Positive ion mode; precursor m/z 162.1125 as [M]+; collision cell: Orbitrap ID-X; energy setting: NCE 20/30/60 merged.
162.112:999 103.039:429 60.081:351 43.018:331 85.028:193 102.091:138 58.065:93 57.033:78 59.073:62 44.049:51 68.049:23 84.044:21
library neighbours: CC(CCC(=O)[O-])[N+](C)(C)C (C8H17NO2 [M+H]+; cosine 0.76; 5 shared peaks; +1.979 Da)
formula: C7H16NO3+
neutral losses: C3H9N (trimethylamine) to 103.039, C2H4O2 (acetic acid) to 102.091
class: Organic nitrogen compounds > Organonitrogen compounds > Quaternary ammonium salts
np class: Fatty acids / Fatty esters / Fatty acyl carnitines
smiles: C[N+](C)(C)CC(O)CC(=O)O
name: L-carnitine
reported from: Homo sapiens, Caenorhabditis elegans
